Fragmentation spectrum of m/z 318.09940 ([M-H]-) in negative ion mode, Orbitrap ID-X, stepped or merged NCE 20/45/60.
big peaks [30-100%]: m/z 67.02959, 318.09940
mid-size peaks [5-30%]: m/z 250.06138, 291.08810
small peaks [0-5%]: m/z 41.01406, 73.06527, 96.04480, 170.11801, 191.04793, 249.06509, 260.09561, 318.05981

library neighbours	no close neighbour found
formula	C17H13N5O2
fragments	291.08810 C16H11N4O2-
smiles	c1cccc2c1[nH]c1c(-c3ccnc(N)n3)nc(C(=O)OC)cc12
